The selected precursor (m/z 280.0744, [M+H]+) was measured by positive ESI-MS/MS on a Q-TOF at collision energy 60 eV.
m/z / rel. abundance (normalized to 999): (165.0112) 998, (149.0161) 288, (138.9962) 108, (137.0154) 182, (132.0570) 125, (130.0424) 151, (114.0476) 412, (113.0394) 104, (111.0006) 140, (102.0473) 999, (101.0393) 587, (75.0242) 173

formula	C14H14ClNO3
smiles	O=C(C1=Cc2cc(Cl)ccc2OC1)N1CCOCC1
